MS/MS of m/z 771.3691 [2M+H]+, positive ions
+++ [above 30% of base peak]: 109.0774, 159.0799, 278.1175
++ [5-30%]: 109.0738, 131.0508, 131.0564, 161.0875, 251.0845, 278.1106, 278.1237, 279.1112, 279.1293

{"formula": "C24H23N3O2", "fragments": "279.1112 C17H15N2O2+; 278.1175 C18H16NO2+; 159.0799 C11H11O+; 131.0508 C9H7O+; 109.0774 C6H9N2+", "groups": "amide; benzene ring; pyridine", "smiles": "O=C(Nc1ccccc1C(=O)NCc1cccnc1)c1ccc(C2CCC2)cc1", "instrument": "Bruker timsTOF Pro 2", "collision_energy": "60 eV", "ccs": "265.8"}
